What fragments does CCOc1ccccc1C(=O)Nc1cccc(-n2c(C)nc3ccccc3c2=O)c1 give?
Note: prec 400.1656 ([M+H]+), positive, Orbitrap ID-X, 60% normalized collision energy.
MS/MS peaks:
mz: 120.0443, 121.0282, 121.0646, 131.0490, 149.0595, 159.0552, 234.0788, 250.0975, 251.1054, 252.1131, 278.0926, 370.1182
Abund: 9, 16, 24, 6, 17, 13, 17, 65, 51, 17, 100, 22
ion: C7H6NO+, C7H5O2+, C8H9O+, C9H7O+, C9H9O2+, C9H7N2O+, C15H10N2O+, C15H12N3O+, -, C15H14N3O+, C16H12N3O2+, C22H16N3O3+
